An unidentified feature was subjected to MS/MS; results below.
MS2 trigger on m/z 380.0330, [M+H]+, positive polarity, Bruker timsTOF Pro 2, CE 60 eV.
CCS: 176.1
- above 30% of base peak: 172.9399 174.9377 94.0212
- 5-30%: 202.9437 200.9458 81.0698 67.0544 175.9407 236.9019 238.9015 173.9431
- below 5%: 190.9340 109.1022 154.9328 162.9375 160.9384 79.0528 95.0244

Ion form [M+H]+; neutral M computed as 380.0330 - 1.0073 = 379.0257.
The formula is C14H19BrFNO3S (+1.1 ppm, RDBE 5).
Which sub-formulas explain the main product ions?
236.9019 C6H3BrFO2S+, loss of C8H17NO
172.9399 C6H3BrF+, loss of C8H17NO3S
94.0212 C6H3F+, loss of C8H17BrNO3S
81.0698 C6H9+, loss of C8H11BrFNO3S
67.0544 C5H7+, loss of C9H13BrFNO3S
Portions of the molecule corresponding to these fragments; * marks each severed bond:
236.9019 *S(=O)(=O)c1cc(Br)ccc1F
172.9399 *c1cc(Br)ccc1F
94.0212 *c1ccc(F)c(*)c1
81.0698 *C1(*)CCCCC1
The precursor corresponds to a C14H19BrFNO3S species with structure O=S(=O)(NCC1(CO)CCCCC1)c1cc(Br)ccc1F.
